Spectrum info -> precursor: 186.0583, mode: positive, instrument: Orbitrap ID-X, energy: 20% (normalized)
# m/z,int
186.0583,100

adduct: [M+H]+
neutral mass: 185.0510
formula: C8H11NO2S
rdbe: 4
